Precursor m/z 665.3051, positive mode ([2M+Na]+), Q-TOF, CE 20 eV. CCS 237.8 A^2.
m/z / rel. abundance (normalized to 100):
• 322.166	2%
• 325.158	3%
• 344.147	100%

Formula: C17H23NO5
Fragments: 344.147 C17H23NNaO5+
